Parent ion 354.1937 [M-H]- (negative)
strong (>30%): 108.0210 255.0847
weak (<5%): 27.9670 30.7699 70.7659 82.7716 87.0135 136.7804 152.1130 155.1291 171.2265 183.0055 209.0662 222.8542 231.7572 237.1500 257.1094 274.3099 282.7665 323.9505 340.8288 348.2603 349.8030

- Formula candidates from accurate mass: C19H25N5O2 (+0.4 ppm), C15H30FNO7 (+1.0 ppm), C18H29NO6 (+4.2 ppm), C17H35Cl2NO2 (-9.9 ppm); 32 CHNOPSFCl formulas within 10 ppm
- Assigned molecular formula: C19H25N5O2
- Functional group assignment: amide; lactam; pyridine; pyrazole
- Deduced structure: CCC(CC)N1CC(C(=O)Nc2cnn(Cc3ccncc3)c2)CC1=O
- Instrument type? Bruker timsTOF Pro 2
- Collision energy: 40 eV
- Collision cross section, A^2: 207.6
